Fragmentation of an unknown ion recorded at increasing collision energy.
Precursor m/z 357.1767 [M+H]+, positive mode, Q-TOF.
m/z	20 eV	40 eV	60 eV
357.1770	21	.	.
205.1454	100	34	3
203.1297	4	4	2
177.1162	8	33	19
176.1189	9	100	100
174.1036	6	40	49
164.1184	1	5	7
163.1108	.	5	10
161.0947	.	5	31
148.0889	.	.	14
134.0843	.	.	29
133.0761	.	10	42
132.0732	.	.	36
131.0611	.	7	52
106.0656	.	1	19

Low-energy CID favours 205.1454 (C11H17N4+), whereas high-energy CID favours 176.1189 (C10H14N3+).
{"fragments": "205.1454 C11H17N4+, 176.1189 C10H14N3+, 133.0761 C8H9N2+, 131.0611 C8H7N2+", "formula": "C14H19F3N8", "smiles": "CN(C)c1ccc(C2CCCN2Cc2nnnn2CC(F)(F)F)nn1", "name": "N,N-dimethyl-6-(1-{[1-(2,2,2-trifluoroethyl)-1H-1,2,3,4-tetrazol-5-yl]methyl}pyrrolidin-2-yl)pyridazin-3-amine"}
